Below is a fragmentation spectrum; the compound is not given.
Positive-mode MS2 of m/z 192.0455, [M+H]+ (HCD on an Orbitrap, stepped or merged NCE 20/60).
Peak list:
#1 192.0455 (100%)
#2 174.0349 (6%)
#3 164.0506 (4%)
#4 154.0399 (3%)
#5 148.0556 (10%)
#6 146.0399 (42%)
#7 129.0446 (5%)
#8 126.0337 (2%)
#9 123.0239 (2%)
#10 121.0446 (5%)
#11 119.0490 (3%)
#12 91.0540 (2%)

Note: [M+H]+ assumed; M = 192.0455 - 1.0073 = 191.0382 Da.
For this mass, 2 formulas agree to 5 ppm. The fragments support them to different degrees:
C10H6FNO2 -0.2 ppm, 91%
C5H7ClFN5 +4.3 ppm, 11%
m/z 146.0399 fits C10H6FNO2 (as C9H5FN+) and rules out C5H7ClFN5.
Most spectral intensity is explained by C10H6FNO2; it sits at -0.2 ppm with RDBE 8.
Assign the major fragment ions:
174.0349 C10H5FNO+, loss of water (H2O)
164.0506 C9H7FNO+, loss of carbon monoxide (CO)
148.0556 C9H7FN+, loss of carbon dioxide (CO2)
146.0399 C9H5FN+, loss of formic acid (or H2O + CO) (CH2O2)
Which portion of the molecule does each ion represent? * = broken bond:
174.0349 *C(=O)c1ccc(F)c2ccncc12
148.0556 *c1ccc(F)c2ccncc12
146.0399 *c1ccc(F)c2ccncc12
Final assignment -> 5-fluoroisoquinoline-8-carboxylic acid, C10H6FNO2, O=C(O)c1ccc(F)c2ccncc12
